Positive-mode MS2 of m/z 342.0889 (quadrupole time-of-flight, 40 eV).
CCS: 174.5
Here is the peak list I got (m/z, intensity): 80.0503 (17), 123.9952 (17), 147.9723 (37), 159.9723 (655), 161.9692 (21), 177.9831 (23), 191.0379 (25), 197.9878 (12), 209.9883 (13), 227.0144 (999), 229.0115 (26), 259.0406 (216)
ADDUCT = [M+H]+
FORMULA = C14H17Cl2N5O
SMILES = Clc1cnc(CN2CC(OC)CC2c2nncn2C)c(Cl)c1
